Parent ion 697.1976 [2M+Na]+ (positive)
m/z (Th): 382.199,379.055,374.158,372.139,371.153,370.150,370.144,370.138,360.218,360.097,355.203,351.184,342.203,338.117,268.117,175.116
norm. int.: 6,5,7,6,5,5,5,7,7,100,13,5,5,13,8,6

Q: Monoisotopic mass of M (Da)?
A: 337.1038
Q: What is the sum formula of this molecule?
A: C16H14F3N3O2
Q: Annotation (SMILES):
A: COc1ccc(C(=O)N2CCCc3c2cccc3C(F)(F)F)nn1
Q: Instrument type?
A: Bruker timsTOF Pro 2
Q: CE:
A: 40 eV
Q: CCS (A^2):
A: 254.5
